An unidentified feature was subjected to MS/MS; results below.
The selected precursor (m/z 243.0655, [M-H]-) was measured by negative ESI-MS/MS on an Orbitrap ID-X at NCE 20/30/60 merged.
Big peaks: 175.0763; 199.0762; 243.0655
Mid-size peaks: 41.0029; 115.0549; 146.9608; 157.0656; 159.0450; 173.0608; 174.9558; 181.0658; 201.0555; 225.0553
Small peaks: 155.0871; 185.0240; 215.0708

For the [M-H]- case the neutral comes to 243.0655 + 1.0073 = 244.0728 Da.
Entry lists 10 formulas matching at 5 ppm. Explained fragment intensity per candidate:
C12H14F2OS -2.3 ppm, 39%
C7H9FN6O3 +3.1 ppm, 34%
C14H12O4 -3.2 ppm, 90%
C6H14ClFN4O3 -4.4 ppm, 88%
Formula C14H12O4 matches the most product ion signal (-3.2 ppm, 9 rings plus double bonds).
Fragment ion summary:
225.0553 C14H9O3-, loss of water (H2O)
215.0708 C13H11O3-, loss of carbon monoxide (CO)
199.0762 C13H11O2-, loss of CO2
181.0658 C13H9O-, loss of CH2O3
Natural-product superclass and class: Shikimates and Phenylpropanoids / Stilbenoids / Monomeric stilbenes
Everything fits Oxyresveratrol, C14H12O4, SMILES Oc1cc(O)cc(C=Cc2ccc(O)cc2O)c1.
